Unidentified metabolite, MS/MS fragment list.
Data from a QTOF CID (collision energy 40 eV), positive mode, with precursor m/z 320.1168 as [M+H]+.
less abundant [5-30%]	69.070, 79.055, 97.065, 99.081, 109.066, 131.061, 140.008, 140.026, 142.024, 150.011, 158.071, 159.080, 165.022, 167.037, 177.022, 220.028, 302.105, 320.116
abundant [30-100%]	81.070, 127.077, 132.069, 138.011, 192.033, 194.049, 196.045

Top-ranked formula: C16H18ClN3O2. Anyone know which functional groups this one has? amide; benzene ring; pyrazole; aryl chloride. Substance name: N-[1-(2-chlorophenyl)-1H-pyrazol-4-yl]-2-methyloxane-4-carboxamide. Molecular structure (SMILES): CC1CC(C(=O)Nc2cnn(-c3ccccc3Cl)c2)CCO1.
